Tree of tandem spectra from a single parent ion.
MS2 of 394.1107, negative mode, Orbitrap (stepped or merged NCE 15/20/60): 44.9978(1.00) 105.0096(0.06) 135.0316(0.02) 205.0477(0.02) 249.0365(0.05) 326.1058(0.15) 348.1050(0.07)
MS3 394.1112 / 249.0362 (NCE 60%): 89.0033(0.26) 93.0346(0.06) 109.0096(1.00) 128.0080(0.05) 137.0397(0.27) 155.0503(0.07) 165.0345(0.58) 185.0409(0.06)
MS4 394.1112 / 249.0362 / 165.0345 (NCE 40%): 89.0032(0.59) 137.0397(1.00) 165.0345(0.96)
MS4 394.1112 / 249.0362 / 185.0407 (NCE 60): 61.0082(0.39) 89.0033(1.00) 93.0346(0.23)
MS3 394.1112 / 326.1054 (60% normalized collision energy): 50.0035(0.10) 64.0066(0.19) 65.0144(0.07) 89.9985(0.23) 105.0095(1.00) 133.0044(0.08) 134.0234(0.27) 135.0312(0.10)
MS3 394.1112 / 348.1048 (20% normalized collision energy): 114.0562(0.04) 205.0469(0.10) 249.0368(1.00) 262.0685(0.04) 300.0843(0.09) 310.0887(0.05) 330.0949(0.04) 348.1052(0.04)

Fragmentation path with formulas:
C19H18F2NO6-, minus CH2O2 gives C18H16F2NO4-
Determine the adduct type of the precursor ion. [M+HCOO]-. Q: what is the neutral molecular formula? C18H17F2NO4. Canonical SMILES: O=C(c1cc(F)c(Oc2ccccc2)c(F)c1)N1CC(O)CC1CO.
